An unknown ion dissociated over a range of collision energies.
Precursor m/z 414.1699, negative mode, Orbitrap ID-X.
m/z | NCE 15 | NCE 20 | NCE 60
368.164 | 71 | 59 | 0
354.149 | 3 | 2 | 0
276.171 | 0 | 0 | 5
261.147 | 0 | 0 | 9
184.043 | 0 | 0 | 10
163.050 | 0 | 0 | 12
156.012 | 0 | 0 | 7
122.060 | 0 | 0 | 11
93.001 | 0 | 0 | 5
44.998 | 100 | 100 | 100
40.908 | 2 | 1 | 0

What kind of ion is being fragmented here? [M+HCOO]-. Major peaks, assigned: 368.164 C17H26N3O4S-; 184.043 C8H10NO2S-; 163.050 C8H7N2O2-; 122.060 C7H8NO-. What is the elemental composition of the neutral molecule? C17H27N3O4S. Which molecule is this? amisulpride. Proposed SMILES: CCN1CCCC1CNC(=O)c1cc(S(=O)(=O)CC)c(N)cc1OC.
